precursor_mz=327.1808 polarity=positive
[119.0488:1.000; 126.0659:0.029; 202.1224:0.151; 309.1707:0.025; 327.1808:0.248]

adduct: [M+H]+
formula: C18H22N4O2
fragments: 202.1224 C13H16NO+, 119.0488 C8H7O+
smiles: COc1cc(NC2CCN(C(=O)c3cccc(C)c3)CC2)ncn1
instrument: Orbitrap ID-X
collision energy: NCE 30%
